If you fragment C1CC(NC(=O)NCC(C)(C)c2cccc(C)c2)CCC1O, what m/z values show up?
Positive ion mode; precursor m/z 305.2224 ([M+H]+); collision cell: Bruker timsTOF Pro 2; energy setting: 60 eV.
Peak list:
{"data": [[77.0395, 0.15, "C6H5+"], [79.0552, 0.17, "C6H7+"], [81.0708, 0.06, "C6H9+"], [91.0551, 0.05, "C7H7+"], [103.0551, 0.12], [105.0707, 1.00], [117.0707, 0.02, "C9H9+"], [119.0863, 0.06, "C9H11+"]]}
